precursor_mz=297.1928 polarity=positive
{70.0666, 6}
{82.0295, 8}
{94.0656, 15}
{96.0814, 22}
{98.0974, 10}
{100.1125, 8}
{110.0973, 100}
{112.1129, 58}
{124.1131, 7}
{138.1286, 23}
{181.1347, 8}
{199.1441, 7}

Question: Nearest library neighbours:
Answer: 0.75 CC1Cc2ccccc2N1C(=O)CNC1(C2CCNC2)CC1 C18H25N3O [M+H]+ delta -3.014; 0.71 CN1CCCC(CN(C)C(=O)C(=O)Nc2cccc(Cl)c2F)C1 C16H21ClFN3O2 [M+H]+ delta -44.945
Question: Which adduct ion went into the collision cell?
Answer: [M+H]+
Question: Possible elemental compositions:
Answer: C14H24N4O3 (+2.3 ppm), C12H26F2N4S (+3.0 ppm), C8H25N8O2P (+5.8 ppm), C12H21FN8 (-6.1 ppm), C14H27ClF2N2 (+8.2 ppm); 13 CHNOPSFCl formulas within 10 ppm
Question: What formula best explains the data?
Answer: C14H24N4O3
Question: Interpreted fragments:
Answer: 138.1286 C9H16N+, 112.1129 C7H14N+, 110.0973 C7H12N+
Question: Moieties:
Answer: alcohol, tertiary amine, urea, piperidine
Question: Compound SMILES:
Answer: Cc1cc(NC(=O)NCC(O)CN2CCC(C)CC2)on1
Question: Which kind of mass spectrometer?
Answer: Bruker timsTOF Pro 2
Question: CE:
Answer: 60 eV
Question: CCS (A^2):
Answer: 174.4
